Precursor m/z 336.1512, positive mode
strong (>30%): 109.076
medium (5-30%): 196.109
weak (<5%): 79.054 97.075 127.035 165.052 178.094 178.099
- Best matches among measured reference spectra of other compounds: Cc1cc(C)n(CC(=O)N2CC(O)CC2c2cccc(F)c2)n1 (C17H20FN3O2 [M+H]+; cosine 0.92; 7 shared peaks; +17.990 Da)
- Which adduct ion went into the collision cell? [M+H]+
- Identify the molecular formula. C17H19F2N3O2
- Which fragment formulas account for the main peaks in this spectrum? 196.109 C9H14N3O2+, 127.035 C7H5F2+, 109.076 C6H9N2+, 97.075 C5H9N2+
- Structure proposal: Cc1cc(C)n(CC(=O)N2CC(O)CC2c2ccc(F)c(F)c2)n1
- MS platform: Bruker timsTOF Pro 2
- Energy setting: 40 eV
- Collision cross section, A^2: 174.6
